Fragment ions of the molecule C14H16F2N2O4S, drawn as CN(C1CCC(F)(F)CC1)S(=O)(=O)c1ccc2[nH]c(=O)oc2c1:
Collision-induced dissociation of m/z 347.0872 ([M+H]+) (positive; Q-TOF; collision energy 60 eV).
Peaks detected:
DOMINANT (> 30 %): 78.0341 / 106.0291 [C6H4NO+] / 134.0241 [C7H4NO2+]. INTERMEDIATE (5–30 %): 79.0546 [C6H7+] / 91.0547 / 99.0603 [C6H8F+] / 150.0194 / 162.0291. MINOR (≤ 5 %): 77.0387 [C6H5+] / 80.0132 / 86.0596 / 140.1064.
